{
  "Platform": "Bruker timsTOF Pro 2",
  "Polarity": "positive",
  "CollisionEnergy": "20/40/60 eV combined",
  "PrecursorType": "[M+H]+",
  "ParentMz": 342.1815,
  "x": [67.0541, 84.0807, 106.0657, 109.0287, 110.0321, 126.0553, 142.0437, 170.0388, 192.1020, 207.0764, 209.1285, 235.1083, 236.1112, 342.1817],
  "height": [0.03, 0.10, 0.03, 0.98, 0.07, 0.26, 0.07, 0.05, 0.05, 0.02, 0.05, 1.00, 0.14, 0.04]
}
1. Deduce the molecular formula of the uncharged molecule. C19H23N3O3
2. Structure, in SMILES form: Cc1ccc(NC(=O)N2CCC(NC(=O)c3occc3C)CC2)cc1
